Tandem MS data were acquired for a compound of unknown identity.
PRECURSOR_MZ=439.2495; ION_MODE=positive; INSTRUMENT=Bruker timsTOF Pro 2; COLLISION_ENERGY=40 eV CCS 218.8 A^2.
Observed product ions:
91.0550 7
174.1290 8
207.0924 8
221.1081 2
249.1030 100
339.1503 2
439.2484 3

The [M+H]+ assignment implies a neutral mass of 439.2495 - 1.0073 = 438.2422 Da.
Of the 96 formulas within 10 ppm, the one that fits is C28H30N4O (+0.6 ppm, RDBE 16).
Fragment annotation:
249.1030 C16H13N2O+, loss of C12H18N2
207.0924 C14H11N2+, loss of C14H20N2O
174.1290 C12H16N+, loss of C16H15N3O
91.0550 C7H7+, loss of C21H24N4O; benzyl/tropylium
Bond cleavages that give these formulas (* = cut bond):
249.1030 *C(=O)CCc1nc2ccccc2n1-c1ccccc1
207.0924 *Cc1nc2ccccc2n1-c1ccccc1
174.1290 *C1CCN(Cc2ccccc2)CC1
91.0550 *Cc1ccccc1
Compound: N-(1-benzylpiperidin-4-yl)-3-(1-phenyl-1H-1,3-benzodiazol-2-yl)propanamide. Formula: C28H30N4O. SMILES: O=C(CCc1nc2ccccc2n1-c1ccccc1)NC1CCN(Cc2ccccc2)CC1.
